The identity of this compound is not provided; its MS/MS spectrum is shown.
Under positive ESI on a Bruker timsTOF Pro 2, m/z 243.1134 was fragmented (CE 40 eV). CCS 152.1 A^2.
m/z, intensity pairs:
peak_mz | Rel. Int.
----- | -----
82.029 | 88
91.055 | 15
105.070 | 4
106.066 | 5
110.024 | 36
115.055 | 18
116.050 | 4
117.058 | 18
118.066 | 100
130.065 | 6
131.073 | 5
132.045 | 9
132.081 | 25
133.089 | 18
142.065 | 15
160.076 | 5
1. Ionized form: [M+H]+
2. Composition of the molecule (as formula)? C14H14N2O2
3. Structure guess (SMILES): Cc1cc(C(=O)N2c3ccccc3CC2C)on1
